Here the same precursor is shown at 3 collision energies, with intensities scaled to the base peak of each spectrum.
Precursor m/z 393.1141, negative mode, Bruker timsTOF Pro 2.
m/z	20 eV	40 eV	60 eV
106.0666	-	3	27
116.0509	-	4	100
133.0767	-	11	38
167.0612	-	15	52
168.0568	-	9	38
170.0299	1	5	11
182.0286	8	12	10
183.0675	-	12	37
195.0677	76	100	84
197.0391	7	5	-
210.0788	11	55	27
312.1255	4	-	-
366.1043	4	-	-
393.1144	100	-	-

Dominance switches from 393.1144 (C19H17N6O2S-) to 116.0509 (C8H6N-) across the collision energy range.
Adduct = [M-H]-
Fragments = 210.0788 C11H8N5-; 195.0677 C11H7N4-; 182.0286 C8H8NO2S-; 170.0299 C7H8NO2S-; 116.0509 C8H6N-
Formula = C19H18N6O2S
Smiles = Cc1cc(S(N)(=O)=O)ccc1CNc1ccc2nnc(-c3ccccc3)n2n1
